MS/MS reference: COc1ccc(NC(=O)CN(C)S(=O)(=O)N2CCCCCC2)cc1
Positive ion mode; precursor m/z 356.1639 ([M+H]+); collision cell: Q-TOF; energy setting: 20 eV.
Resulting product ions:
big peaks at m/z 100.1124 205.1010 257.0596.
mid-size peaks at m/z 122.0605 193.0972 223.1115 259.0568 356.1644.
Collision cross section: 183.0
